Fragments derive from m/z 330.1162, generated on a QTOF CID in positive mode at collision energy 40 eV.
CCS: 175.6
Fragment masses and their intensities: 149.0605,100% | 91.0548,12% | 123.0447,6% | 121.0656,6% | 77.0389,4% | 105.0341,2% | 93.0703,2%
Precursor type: [M+H]+
Composition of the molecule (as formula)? C18H19NO3S
Annotation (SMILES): O=C(CSCc1ccccc1)NCc1ccc2c(c1)OCCO2
What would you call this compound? 2-(benzylsulfanyl)-N-[(2,3-dihydro-1,4-benzodioxin-6-yl)methyl]acetamide
